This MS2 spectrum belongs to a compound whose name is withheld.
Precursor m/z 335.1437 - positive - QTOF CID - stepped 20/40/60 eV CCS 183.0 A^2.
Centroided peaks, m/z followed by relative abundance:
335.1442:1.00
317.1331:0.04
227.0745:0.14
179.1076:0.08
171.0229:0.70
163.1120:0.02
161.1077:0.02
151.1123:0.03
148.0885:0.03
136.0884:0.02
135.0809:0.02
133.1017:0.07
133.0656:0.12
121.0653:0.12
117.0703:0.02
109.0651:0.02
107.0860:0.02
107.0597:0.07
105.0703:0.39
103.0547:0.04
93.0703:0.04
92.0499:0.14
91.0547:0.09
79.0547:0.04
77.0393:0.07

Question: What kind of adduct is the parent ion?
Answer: [M+H]+
Question: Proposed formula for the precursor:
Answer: C17H23N2O3S+
Question: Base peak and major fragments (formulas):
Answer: 227.0745 C11H15O3S+, 105.0703 C8H9+, 92.0499 C6H6N+
Question: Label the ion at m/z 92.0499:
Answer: C6H6N+
Question: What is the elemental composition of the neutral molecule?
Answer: C17H22N2O3S
Question: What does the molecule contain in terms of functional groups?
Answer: methoxy, sulfonamide, benzene ring, pyridine
Question: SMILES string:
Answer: COc1cc(C)c(C(C)C)cc1S(=O)(=O)NCc1ccccn1
Question: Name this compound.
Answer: 2-methoxy-4-methyl-5-(propan-2-yl)-N-[(pyridin-2-yl)methyl]benzene-1-sulfonamide
